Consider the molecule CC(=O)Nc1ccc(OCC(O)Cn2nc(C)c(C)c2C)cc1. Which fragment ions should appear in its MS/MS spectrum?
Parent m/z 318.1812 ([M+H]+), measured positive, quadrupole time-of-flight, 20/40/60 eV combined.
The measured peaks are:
Major, above 30% of base peak: 318.1820 [C17H24N3O3+] / 123.0926 [C7H11N2+]
Moderate, 5-30%: 167.1187 [C9H15N2O+] / 111.0926 [C6H11N2+] / 151.1238 [C9H15N2+]
Minor, below 5%: 149.1084 [C9H13N2+] / 109.0773 [C6H9N2+] / 120.0818 [C8H10N+]
CCS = 173.4
